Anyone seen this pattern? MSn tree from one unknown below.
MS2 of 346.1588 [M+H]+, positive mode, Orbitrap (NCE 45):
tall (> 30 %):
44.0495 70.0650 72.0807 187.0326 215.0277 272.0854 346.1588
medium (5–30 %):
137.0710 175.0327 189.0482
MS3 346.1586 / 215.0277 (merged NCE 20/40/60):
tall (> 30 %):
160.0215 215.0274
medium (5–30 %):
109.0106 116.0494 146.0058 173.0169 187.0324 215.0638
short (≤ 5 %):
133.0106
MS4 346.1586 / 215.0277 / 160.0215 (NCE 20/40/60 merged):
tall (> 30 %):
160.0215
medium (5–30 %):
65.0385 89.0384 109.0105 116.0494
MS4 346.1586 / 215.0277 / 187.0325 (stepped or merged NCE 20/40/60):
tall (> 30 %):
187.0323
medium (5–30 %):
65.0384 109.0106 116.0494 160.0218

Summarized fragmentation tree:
C18H24N3O2S+, minus C7H17NO gives C11H7N2OS+, minus C2HNO gives C9H6NS+
C18H24N3O2S+, minus C7H17NO gives C11H7N2OS+, minus CO gives C10H7N2S+
Neutral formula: C18H23N3O2S
Identify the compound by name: (Chimeric precursor selection)
Compound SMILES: CCCCOCCCN1CC(=O)C(c2nc3ccccc3s2)=C1N
